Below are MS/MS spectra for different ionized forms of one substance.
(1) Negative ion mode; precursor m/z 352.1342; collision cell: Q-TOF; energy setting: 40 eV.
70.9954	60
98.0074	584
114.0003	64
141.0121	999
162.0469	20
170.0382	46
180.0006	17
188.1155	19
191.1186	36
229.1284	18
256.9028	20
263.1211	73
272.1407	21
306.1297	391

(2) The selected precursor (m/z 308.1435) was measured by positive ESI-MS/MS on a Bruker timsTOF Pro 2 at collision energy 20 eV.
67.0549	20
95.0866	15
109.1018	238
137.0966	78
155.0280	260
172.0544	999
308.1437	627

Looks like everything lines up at 307.1360 from 352.1342 as [M+HCOO]-, 307.1362 from 308.1435 as [M+H]+ neutral.
{"formula": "C15H21N3O2S", "fragments": "from the [M+HCOO]- precursor, 306.1297 C15H20N3O2S-; 263.1211 C14H19N2OS-; 170.0382 C6H8N3OS-; 141.0121 C5H5N2OS-; 98.0074 C4H4NS-", "smiles": "Cc1nc(CNC(=O)CC2CC3CCC2C3)sc1C(N)=O", "name": "2-[(2-{bicyclo[2.2.1]heptan-2-yl}acetamido)methyl]-4-methyl-1,3-thiazole-5-carboxamide"}
